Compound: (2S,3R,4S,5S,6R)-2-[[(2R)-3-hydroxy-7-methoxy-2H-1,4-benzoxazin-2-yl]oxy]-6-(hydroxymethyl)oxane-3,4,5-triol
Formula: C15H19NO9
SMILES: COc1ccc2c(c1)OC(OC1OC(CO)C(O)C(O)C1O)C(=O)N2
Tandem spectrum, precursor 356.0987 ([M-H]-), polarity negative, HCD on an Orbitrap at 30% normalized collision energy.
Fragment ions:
194.0451 100
166.0506 19
148.0401 5
138.0558 15
